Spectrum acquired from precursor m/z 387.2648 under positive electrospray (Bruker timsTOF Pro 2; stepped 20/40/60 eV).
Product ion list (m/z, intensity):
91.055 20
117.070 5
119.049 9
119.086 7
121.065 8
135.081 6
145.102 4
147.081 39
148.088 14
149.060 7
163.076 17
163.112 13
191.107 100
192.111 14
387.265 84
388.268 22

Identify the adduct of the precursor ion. [M+H]+
Molecular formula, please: C23H34N2O3
Structure, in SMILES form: C1CC(CN2CCCCC2=O)CCN1Cc1cc2c(cc1OCC)CC(C)O2
